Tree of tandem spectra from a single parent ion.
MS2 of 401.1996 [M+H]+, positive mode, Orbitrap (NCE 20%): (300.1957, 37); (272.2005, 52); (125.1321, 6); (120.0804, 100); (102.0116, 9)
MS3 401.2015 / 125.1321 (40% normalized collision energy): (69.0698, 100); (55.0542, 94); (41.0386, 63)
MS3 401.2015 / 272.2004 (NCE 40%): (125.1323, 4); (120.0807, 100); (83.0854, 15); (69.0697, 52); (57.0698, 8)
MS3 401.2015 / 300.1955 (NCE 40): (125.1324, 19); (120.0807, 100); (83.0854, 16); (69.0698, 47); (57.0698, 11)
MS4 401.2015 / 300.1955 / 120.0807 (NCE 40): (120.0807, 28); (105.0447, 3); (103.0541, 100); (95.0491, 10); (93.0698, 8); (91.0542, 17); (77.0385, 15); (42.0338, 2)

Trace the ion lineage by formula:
C21H29N4O2S+, minus C12H12N4O2S gives C9H17+
C21H29N4O2S+, minus C3H3N3OS gives C18H26NO+
C21H29N4O2S+, minus C2H3N3S gives C19H26NO2+, minus C11H16O2 gives C8H10N+
FORMULA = C21H28N4O2S
SMILES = CC(C)C1CCC(C(=O)NC(Cc2ccccc2)C(=O)Nc2nncs2)CC1
